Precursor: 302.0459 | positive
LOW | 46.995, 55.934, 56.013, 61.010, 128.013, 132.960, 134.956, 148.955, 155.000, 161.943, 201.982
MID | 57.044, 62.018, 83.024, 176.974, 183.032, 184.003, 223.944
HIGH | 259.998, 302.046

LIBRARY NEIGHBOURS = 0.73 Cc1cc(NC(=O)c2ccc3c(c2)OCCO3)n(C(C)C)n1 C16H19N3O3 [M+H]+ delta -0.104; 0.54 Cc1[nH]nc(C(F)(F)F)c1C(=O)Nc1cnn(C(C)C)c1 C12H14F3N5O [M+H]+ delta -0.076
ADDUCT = [M+H]+
FORMULA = C12H13Cl2N3O2
FRAGMENTS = 259.998 C9H8Cl2N3O2+, 83.024 C3H3N2O+
NEUTRAL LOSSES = C3H6 (propene) to 259.998
RDBE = 7
SMILES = O(c1cc(-n2c(C)n[nH]c2=O)c(Cl)cc1Cl)C(C)C
INSTRUMENT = Orbitrap ID-X
COLLISION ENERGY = merged NCE 20/30/60
